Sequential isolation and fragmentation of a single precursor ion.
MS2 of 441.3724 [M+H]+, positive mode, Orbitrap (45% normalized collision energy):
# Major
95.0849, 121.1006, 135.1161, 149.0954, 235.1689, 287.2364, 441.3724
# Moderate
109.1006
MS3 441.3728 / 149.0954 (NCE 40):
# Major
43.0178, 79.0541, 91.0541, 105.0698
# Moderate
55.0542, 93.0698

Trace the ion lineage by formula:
C30H49O2+, minus C20H36O gives C10H13O+
Formula	C30H48O2
Class	Lipids and lipid-like molecules / Prenol lipids
Np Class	Terpenoids; Triterpenoids; Ursane and Taraxastane triterpenoids
Smiles	CC1CCC2(C)CCC3(C)C(=CC(=O)C4C5(C)CCC(O)C(C)(C)C5CCC43C)C2C1C
Name	neoilexonol
Reported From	Ilex goshiensis, Ilex buergeri
